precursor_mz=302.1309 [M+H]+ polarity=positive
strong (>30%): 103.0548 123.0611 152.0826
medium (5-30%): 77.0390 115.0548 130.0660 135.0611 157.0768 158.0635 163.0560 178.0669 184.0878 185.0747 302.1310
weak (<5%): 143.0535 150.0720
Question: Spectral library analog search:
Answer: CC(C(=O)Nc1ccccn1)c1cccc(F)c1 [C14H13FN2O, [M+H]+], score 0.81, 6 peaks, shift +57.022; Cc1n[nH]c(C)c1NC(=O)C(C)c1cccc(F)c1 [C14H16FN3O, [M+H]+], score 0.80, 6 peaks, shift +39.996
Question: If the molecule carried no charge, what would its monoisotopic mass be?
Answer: 301.1227
Question: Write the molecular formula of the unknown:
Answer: C16H16FN3O2
Question: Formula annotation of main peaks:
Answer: 184.0878 C8H11FN3O+, 123.0611 C8H8F+, 77.0390 C6H5+
Question: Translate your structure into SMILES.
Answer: CCCc1nc(-c2noc(C(F)Cc3ccccc3)n2)co1
Question: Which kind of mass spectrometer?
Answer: Bruker timsTOF Pro 2
Question: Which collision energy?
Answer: 20/40/60 eV combined
Question: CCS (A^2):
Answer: 171.9
